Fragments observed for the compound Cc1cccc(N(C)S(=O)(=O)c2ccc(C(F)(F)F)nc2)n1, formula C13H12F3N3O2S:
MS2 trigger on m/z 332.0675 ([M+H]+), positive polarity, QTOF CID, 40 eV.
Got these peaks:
BEGIN PEAKS
127.0130 [6]
122.0843 [82] [C7H10N2+]
121.0766 [42] [C7H9N2+]
94.0653 [98] [C6H8N+]
93.0576 [100] [C6H7N+]
92.0498 [2] [C6H6N+]
END PEAKS
Ion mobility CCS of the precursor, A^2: 167.6
